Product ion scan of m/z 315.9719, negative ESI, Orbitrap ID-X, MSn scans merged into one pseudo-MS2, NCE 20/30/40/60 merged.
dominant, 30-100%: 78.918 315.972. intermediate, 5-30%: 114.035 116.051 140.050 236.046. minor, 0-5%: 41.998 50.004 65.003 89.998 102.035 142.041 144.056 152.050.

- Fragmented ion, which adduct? [M-H]-
- From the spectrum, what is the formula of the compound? C13H8BrN3O2
- Suggested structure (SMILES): N#Cc1ccc(C=NNC(=O)c2ccc(Br)o2)cc1
- Which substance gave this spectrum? 5-bromo-N'-(4-cyanobenzylidene)-2-furohydrazide
